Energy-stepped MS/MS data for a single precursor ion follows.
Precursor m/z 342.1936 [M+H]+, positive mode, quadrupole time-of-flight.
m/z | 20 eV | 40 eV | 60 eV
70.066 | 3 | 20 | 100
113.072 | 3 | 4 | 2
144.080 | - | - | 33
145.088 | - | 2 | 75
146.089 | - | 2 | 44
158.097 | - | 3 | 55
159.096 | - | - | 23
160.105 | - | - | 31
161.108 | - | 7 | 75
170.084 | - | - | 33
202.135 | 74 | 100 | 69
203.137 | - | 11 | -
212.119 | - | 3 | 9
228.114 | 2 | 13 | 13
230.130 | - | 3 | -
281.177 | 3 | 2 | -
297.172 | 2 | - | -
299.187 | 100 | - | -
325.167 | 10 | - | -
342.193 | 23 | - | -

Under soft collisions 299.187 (C17H23N4O+) leads; under hard collisions 70.066 (C4H8N+) leads.
Main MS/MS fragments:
299.187 C17H23N4O+, 228.114 C13H14N3O+, 202.135 C12H16N3+, 170.084 C11H10N2+, 70.066 C4H8N+
Molecular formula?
C18H23N5O2
Annotation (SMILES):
O=C(N)N1CCCC1C(=O)Nc1cc(C)n(-c2cc(C)cc(C)c2)n1
